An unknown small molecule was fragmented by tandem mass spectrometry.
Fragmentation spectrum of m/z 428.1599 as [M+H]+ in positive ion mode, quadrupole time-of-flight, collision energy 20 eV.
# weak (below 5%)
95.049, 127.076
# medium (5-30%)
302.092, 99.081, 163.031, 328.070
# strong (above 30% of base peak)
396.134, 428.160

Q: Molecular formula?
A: C20H21F4N3O3
Q: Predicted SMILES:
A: COCC1(CC(=O)N2CCC(c3nc(-c4ccc(F)cc4)no3)(C(F)(F)F)C2)CC1
